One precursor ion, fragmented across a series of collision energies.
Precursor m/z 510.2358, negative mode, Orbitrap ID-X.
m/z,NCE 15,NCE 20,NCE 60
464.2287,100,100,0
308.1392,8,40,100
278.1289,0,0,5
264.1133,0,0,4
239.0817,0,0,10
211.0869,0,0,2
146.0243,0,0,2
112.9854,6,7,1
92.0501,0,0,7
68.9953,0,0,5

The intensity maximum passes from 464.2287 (C25H30N5O4-) at low energy to 308.1392 (C18H18N3O2-) at high energy.
Precursor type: [M+HCOO]-
Assigned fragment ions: 464.2287 C25H30N5O4-; 308.1392 C18H18N3O2-
Formula: C25H31N5O4
Structure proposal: O=C(NCCN1CCOCC1)Nc1ccc(C(=O)C=Cc2cccc(N3CCOCC3)n2)cc1
